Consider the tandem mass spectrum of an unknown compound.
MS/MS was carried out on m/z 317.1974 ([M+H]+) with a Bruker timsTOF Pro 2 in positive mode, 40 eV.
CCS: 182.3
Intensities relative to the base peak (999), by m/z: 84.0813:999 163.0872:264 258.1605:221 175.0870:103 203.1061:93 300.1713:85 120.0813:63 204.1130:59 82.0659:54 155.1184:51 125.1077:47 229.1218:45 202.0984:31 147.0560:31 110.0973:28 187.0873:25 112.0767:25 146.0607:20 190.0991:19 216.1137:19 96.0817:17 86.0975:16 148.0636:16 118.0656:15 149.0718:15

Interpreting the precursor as [M+H]+ gives M = 317.1974 - 1.0073, i.e. 316.1901 Da.
The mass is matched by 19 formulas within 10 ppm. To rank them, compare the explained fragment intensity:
C17H24N4O2 +0.6 ppm, 92%
C10H21FN10O +5.5 ppm, 83%
C12H25ClN8 +3.3 ppm, 75%
Assigned: C17H24N4O2; ppm error +0.6; rings + double bonds 8.
MS2 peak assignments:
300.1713 C17H22N3O2+, loss of ammonia (H3N)
258.1605 C15H20N3O+, loss of C2H5NO
204.1130 C11H14N3O+, loss of C6H11NO
175.0870 C10H11N2O+, loss of C7H14N2O
163.0872 C9H11N2O+, loss of C8H14N2O
155.1184 C8H15N2O+, loss of C9H10N2O
120.0813 C8H10N+, loss of C9H15N3O2
84.0813 C5H10N+, loss of C12H15N3O2; tetrahydropyridinium (piperidine type)
82.0659 C5H8N+, loss of C12H17N3O2
Bond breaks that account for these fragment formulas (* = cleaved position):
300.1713 *C(=O)c1ccc(N2CCN(C3CCCN(C)C3=O)CC2)cc1
204.1130 *N1CCN(c2ccc(C(N)=O)cc2)CC1
Verdict: 4-[4-(1-methyl-2-oxopiperidin-3-yl)piperazin-1-yl]benzamide, formula C17H24N4O2, SMILES N1(C2CCCN(C)C2=O)CCN(c2ccc(C(N)=O)cc2)CC1.
